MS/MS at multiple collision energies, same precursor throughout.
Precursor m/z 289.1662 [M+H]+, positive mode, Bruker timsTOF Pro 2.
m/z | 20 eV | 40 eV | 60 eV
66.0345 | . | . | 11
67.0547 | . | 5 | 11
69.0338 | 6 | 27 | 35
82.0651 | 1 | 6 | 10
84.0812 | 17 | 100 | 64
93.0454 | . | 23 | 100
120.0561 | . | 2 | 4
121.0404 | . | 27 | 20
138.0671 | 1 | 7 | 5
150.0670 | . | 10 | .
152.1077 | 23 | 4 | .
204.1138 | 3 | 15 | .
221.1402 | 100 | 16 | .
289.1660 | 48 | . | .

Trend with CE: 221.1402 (C11H17N4O+) dominant early, 93.0454 (C5H5N2+) dominant late.
1. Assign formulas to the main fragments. 221.1402 C11H17N4O+; 204.1138 C11H14N3O+; 152.1077 C9H14NO+; 121.0404 C6H5N2O+; 93.0454 C5H5N2+; 84.0812 C5H10N+; 69.0338 C4H5O+; 67.0547 C5H7+
2. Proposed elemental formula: C15H20N4O2
3. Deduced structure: Cc1cnc(C(=O)NC2CCN(C(=O)C3CC3)CC2)cn1
4. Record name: N-(1-cyclopropanecarbonylpiperidin-4-yl)-5-methylpyrazine-2-carboxamide
